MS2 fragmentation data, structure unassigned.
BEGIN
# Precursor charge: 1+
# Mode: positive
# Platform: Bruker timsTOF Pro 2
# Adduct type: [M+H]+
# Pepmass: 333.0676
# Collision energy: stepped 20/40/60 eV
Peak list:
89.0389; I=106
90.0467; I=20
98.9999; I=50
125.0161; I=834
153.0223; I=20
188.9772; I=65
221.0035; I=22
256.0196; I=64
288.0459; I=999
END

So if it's [M+H]+, the molecule itself is 333.0676 - 1.0073 = 332.0603 Da.
102 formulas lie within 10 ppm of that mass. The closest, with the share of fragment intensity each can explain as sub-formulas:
C11H11ClF2N6O2 +1.0 ppm, 100%
C13H17ClN2O4S +1.7 ppm, 100%
C11H16N4O4S2 -2.9 ppm, 100%
Spectrum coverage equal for C13H17ClN2O4S and C11H16N4O4S2. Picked C13H17ClN2O4S, +1.7 ppm, RDBE 6.
So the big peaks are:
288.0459 C12H15ClNO3S+, loss of formamide (or NH3 + CO) (CH3NO)
256.0196 C11H11ClNO2S+, loss of C2H7NO2
188.9772 C7H6ClO2S+, loss of C6H12N2O2
89.0389 C7H5+, loss of C6H13ClN2O4S
Substructure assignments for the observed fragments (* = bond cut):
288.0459 *C1CC(OC)CN1S(=O)(=O)c1cc(Cl)ccc1C
256.0196 *C1CC(*)N(S(=O)(=O)c2cc(Cl)ccc2C)C1
188.9772 *S(=O)(=O)c1cc(Cl)ccc1C
89.0389 *c1ccc(C)c(*)c1
Match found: C13H17ClN2O4S / COC1CC(C(N)=O)N(S(=O)(=O)c2cc(Cl)ccc2C)C1
